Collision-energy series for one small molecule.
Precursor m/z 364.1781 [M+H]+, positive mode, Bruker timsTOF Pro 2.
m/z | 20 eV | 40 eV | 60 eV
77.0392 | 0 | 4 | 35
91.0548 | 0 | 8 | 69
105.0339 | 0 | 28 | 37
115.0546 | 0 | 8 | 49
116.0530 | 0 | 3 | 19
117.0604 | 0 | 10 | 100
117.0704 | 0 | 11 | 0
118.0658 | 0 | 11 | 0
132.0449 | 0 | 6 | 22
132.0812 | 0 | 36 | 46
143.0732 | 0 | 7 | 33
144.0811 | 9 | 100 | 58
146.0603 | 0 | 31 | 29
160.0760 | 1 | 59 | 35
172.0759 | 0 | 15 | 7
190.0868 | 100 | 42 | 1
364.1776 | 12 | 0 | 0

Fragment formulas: 190.0868 C11H12NO2+; 172.0759 C11H10NO+; 160.0760 C10H10NO+; 146.0603 C9H8NO+; 144.0811 C10H10N+; 143.0732 C10H9N+; 132.0812 C9H10N+; 132.0449 C8H6NO+. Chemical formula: C20H21N5O2. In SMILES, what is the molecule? Cc1nc(-c2cccc(NC(=O)c3ccccc3N3CCOCC3)c2)n[nH]1.
